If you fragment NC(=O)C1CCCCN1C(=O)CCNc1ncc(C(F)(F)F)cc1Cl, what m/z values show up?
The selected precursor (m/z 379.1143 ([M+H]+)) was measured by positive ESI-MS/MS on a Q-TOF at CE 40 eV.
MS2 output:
INTENSE [>30%]	84.0815	138.0922	209.0098
MODERATE [5-30%]	166.0875	251.0200
FAINT [<5%]	129.1030
